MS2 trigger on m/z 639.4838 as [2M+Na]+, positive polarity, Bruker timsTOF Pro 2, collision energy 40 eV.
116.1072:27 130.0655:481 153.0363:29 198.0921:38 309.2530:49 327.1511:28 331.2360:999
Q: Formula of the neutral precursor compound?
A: C18H32N2O2
Q: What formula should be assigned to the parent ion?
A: C36H64N4NaO4+
Q: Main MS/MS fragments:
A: 331.2360 C18H32N2NaO2+
Q: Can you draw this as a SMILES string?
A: O=C(NCCC1CC(O)C1)NC1CCC2(CCCCC2)CC1
